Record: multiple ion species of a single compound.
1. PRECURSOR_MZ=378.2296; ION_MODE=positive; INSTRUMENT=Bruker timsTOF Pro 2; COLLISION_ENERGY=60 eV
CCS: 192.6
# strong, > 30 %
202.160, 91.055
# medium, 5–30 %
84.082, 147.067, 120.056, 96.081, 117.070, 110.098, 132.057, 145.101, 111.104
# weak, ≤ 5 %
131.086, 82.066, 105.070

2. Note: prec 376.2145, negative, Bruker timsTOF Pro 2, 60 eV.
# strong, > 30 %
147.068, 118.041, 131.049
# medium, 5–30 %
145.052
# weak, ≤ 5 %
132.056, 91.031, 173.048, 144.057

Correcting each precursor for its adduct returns 377.2223 from 378.2296 as [M+H]+, 377.2218 from 376.2145 as [M-H]-.
Q: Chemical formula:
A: C22H27N5O
Q: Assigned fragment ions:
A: from the [M+H]+ precursor, 202.160 C14H20N+, 147.067 C7H7N4+, 120.056 C6H6N3+, 91.055 C7H7+, 84.082 C5H10N+
Q: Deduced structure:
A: CC(C(=O)NCc1nc2cccnc2[nH]1)N1CCC(Cc2ccccc2)CC1
